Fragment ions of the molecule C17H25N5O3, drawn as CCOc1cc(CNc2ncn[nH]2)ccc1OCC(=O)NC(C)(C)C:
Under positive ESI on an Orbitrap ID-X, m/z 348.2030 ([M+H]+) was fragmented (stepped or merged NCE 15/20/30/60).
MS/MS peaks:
major, 30-100%: 58.0285, 114.0909, 163.0612, 196.0967, 252.1594, 264.1596. moderate, 5-30%: 69.0695, 72.0804, 97.0505, 123.0437, 151.0751, 191.0563, 208.0968, 247.1190, 292.1407, 348.2030.
